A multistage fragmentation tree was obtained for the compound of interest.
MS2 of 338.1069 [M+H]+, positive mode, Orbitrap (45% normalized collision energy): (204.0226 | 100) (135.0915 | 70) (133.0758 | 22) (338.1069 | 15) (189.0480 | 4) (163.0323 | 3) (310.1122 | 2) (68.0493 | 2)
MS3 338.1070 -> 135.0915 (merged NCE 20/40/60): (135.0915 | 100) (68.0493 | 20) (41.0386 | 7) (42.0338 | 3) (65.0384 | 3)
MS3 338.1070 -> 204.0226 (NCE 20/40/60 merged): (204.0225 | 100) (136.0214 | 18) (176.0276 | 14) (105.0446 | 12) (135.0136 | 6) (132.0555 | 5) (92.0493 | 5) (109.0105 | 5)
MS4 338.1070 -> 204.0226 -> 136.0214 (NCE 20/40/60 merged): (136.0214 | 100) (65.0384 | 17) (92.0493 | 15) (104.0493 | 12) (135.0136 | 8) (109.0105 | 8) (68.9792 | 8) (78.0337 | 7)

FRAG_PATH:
C17H16N5OS+ -(C9H5N3OS)-> C8H11N2+
C17H16N5OS+ -(C8H10N2)-> C9H6N3OS+
Question: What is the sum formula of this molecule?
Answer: C17H15N5OS
Question: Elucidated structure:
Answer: Cc1cc(C(=O)Nc2nc(-c3cccnc3)cs2)nc(C2CC2)n1
